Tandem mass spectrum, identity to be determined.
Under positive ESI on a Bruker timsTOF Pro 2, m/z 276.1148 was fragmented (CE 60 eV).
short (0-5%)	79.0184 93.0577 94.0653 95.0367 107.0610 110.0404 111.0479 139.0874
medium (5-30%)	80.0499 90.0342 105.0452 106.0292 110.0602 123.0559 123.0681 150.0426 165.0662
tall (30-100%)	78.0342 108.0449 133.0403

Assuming [M+H]+, what neutral mass results? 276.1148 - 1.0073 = 275.1075 Da.
Candidates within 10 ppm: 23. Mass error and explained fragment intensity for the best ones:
C14H14FN3O2 +1.9 ppm, 94%
C11H15F2N3O3 -2.3 ppm, 83%
C9H15ClFN7 +5.0 ppm, 83%
C17H13N3O +6.0 ppm, 83%
C7H11F2N9O +7.5 ppm, 85%
With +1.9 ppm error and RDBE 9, C14H14FN3O2 fits the fragments better than the alternatives.
Working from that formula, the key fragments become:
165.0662 C8H9N2O2+, loss of C6H6FN
108.0449 C6H6NO+, loss of C8H9FN2O
105.0452 C6H5N2+, loss of C8H10FNO2
80.0499 C5H6N+, loss of C9H9FN2O2
78.0342 C5H4N+, loss of C9H11FN2O2
Annotation: COc1ccc(CNC(=O)Nc2ccccc2F)cn1, C14H14FN3O2
